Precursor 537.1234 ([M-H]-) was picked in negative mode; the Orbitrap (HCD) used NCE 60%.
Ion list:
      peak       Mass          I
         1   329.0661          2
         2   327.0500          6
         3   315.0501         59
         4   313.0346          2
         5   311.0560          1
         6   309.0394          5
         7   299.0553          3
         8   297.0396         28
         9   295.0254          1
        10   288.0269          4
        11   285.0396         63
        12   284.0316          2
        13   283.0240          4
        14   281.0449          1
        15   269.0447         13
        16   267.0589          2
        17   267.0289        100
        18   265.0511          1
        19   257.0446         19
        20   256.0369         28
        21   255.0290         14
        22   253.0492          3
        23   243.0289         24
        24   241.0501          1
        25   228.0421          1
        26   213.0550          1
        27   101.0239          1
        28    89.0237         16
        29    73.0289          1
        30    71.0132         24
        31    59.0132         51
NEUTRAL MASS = 538.1323
PRECURSOR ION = C24H25O14-
FRAGMENTS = 315.0501 C16H11O7-; 285.0396 C15H9O6-; 267.0289 C15H7O5-; 256.0369 C14H8O5-; 59.0132 C2H3O2-
DIAGNOSTIC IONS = 59.0132 = acetate or sugar cross-ring ion
FORMULA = C24H26O14
RDBE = 12
CLASS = Organoheterocyclic compounds / Benzopyrans
NP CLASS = Shikimates and Phenylpropanoids / Xanthones
GROUPS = phenol, alcohol, benzene ring
NAME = Sibiricaxanthone B
SMILES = O=c1c2cc(O)ccc2oc2cc(O)c(C3OC(CO)C(O)C(O)C3OC3OCC(O)(CO)C3O)c(O)c12
MAIN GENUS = Polygala
